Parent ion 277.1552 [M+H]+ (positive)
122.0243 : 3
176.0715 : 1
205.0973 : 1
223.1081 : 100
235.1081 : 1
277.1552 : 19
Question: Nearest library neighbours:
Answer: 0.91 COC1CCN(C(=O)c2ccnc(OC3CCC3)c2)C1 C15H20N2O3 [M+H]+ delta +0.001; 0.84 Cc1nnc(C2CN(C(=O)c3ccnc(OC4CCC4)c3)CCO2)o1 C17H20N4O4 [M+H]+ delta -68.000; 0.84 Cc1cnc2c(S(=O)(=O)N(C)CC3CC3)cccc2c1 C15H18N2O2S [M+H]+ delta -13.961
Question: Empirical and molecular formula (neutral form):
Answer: C15H20N2O3
Question: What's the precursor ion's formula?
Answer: C15H21N2O3+
Question: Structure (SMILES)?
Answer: O(c1cc(C(=O)N2CCC(CO)C2)ccn1)C1CCC1
Question: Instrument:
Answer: Bruker timsTOF Pro 2
Question: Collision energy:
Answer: 20 eV
Question: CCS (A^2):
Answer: 170.2
